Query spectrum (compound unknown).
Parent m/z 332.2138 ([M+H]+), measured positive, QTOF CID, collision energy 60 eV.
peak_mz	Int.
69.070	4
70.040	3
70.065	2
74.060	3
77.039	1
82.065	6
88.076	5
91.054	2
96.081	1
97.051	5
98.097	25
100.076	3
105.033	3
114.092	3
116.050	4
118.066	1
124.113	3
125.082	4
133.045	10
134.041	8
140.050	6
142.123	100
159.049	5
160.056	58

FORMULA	C19H26FN3O
GROUPS	alcohol, tertiary amine, benzene ring, pyridine, piperidine, aryl fluoride
SMILES	CN(Cc1ccc(F)c2cccnc12)CC1CCN(CCO)CC1
NAME	2-[4-({[(5-fluoroquinolin-8-yl)methyl](methyl)amino}methyl)piperidin-1-yl]ethan-1-ol
